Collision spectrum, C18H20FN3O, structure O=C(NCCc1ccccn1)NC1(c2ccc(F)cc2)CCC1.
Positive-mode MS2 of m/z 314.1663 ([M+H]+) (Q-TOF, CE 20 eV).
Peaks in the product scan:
106.065 11
121.045 4
123.092 63
149.073 100
166.098 30
314.167 7
CCS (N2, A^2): 173.5
